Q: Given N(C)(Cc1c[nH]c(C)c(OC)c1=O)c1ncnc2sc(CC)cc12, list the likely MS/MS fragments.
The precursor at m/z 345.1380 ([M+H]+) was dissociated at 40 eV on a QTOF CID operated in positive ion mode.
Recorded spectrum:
Large (> 30 %) at m/z 152.071 [C8H10NO2+]; 194.075 [C9H12N3S+].
Medium (5–30 %) at m/z 137.048; 179.052.
Small (≤ 5 %) at m/z 109.053; 124.076 [C7H10NO+]; 150.055 [C8H8NO2+].
Ion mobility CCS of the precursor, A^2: 181.2
